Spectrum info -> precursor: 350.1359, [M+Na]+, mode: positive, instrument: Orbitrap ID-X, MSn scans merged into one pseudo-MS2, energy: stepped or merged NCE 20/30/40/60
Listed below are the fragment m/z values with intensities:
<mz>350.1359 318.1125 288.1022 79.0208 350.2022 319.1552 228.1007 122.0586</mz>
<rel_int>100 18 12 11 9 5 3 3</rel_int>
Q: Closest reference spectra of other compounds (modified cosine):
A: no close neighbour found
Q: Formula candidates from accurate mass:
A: C19H21NO4 (-1.2 ppm), C10H23FN5O4P (-1.5 ppm), C13H30NO2PS2 (+3.4 ppm); 22 CHNOPSFCl formulas within 5 ppm
Q: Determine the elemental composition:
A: C19H21NO4
Q: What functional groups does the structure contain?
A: amide, methoxy, benzene ring
Q: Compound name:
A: N-(isochroman-3-ylmethyl)-2,3-dimethoxybenzamide
Q: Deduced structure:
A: COc1cccc(C(=O)NCC2Cc3ccccc3CO2)c1OC
